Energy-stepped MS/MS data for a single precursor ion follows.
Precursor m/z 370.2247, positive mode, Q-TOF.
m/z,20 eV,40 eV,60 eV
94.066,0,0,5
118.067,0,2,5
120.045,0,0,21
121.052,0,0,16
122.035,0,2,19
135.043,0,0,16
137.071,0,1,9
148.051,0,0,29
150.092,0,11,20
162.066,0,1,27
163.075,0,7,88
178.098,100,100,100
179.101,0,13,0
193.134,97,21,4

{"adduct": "[M+H]+", "fragments": "193.134 C11H17N2O+, 178.098 C9H12N3O+, 150.092 C9H12NO+, 148.051 C7H6N3O+, 122.035 C5H4N3O+, 121.052 C5H5N4+, 120.045 C7H6NO+", "formula": "C20H27N5O2", "smiles": "COc1ccccc1N1CCN(C(=O)Nc2cnc(C(C)(C)C)nc2)CC1"}
